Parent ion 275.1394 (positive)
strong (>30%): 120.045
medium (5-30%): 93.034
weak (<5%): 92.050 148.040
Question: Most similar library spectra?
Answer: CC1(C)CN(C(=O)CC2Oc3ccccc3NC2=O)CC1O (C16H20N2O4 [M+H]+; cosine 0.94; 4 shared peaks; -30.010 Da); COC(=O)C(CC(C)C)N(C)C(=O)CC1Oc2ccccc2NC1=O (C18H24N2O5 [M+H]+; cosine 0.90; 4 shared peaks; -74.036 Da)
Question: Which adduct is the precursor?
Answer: [M+H]+
Question: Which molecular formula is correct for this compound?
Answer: C15H18N2O3
Question: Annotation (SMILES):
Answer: CC1(CNC(=O)CC2Oc3ccccc3NC2=O)CC1
Question: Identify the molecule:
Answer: N-[(1-methylcyclopropyl)methyl]-2-(3-oxo-3,4-dihydro-2H-1,4-benzoxazin-2-yl)acetamide
Question: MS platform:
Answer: Bruker timsTOF Pro 2
Question: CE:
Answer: 60 eV
Question: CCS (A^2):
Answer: 165.8
